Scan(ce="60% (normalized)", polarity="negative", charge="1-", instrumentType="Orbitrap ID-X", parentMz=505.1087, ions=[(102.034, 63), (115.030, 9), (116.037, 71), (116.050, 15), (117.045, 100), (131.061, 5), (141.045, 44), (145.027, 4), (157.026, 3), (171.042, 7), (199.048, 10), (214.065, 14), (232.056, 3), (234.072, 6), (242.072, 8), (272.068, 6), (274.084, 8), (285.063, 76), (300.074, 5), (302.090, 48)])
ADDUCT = [M-H]-
FORMULA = C24H16F6N4O2
FRAGMENTS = 302.090 C16H11F3N3-; 285.063 C16H8F3N2-; 199.048 C9H6F3N2-; 141.045 C9H5N2-; 117.045 C7H5N2-; 116.050 C8H6N-; 116.037 C7H4N2-; 102.034 C7H4N-
GROUPS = nitrile, urea, benzene ring, trifluoromethyl
SMILES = N#Cc1ccc(CC(=NNC(=O)Nc2ccc(OC(F)(F)F)cc2)c2cccc(C(F)(F)F)c2)cc1
NAME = Metaflumizone
